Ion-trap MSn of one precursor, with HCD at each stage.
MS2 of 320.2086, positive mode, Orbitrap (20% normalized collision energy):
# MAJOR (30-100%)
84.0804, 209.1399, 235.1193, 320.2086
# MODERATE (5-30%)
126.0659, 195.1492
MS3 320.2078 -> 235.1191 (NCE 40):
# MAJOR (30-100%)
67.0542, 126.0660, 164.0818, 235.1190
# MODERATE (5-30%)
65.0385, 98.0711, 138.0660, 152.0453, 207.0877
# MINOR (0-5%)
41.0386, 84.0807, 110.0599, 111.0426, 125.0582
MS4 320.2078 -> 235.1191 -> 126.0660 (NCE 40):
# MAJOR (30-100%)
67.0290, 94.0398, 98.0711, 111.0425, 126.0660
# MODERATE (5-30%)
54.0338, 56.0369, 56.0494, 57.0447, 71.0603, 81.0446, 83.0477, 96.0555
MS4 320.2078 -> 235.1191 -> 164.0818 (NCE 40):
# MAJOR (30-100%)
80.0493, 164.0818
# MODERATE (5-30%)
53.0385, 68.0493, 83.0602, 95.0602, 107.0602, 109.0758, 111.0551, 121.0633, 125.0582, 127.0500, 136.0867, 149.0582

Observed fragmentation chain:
C16H26N5O2+ -(C5H11N)-> C11H15N4O2+ -(C6H7NO)-> C5H8N3O+
C16H26N5O2+ -(C5H11N)-> C11H15N4O2+ -(C3H5NO)-> C8H10N3O+
{"adduct": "[M+H]+", "formula": "C16H25N5O2", "name": "N-CYCLOPENTYL-4-[(3-METHOXYPYRAZIN-2-YL)AMINO]PIPERIDINE-1-CARBOXAMIDE", "smiles": "COc1nccnc1NC1CCN(C(=O)NC2CCCC2)CC1"}
